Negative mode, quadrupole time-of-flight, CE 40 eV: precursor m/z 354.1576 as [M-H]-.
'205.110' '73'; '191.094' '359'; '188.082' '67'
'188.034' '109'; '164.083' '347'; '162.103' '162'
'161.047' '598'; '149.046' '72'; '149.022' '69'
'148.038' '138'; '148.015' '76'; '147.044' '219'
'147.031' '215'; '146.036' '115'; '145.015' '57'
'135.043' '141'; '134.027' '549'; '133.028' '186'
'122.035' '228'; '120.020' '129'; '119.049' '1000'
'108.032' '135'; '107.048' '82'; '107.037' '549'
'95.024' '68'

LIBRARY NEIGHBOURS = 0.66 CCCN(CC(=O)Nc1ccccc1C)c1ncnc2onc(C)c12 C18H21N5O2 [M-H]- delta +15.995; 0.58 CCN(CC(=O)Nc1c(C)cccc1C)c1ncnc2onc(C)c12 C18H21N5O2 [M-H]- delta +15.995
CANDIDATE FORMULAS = C18H21N5O3 (+1.2 ppm), C13H27FN3O5P (-6.6 ppm), C10H22FN7O6 (+9.3 ppm); 47 CHNOPSFCl formulas within 10 ppm
FORMULA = C18H21N5O3
RDBE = 11
SMILES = CCCN(CC(=O)Nc1ccccc1OC)c1ncnc2onc(C)c12
